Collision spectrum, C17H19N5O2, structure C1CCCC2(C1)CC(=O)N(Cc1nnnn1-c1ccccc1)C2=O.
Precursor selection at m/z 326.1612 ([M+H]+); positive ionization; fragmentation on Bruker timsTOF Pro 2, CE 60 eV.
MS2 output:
67.0545 <33> [C5H7+] | 77.0389 <40> [C6H5+] | 79.0545 <20> [C6H7+] | 81.0701 <26> [C6H9+] | 95.0860 <93> [C7H11+] | 104.0501 <53> [C7H6N+] | 109.1019 <15> [C8H13+] | 131.0611 <100>
Collision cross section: 176.0
